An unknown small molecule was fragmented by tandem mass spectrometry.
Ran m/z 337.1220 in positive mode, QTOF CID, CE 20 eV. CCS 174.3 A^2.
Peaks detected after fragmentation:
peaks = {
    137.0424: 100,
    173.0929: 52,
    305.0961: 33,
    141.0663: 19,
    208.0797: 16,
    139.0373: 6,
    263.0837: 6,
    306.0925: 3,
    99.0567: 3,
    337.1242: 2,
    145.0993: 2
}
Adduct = [M+H]+
Formula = C16H20N2O4S
Smiles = COC(=O)CC1C(=O)NCCN1C(=O)C1CCCc2sccc21
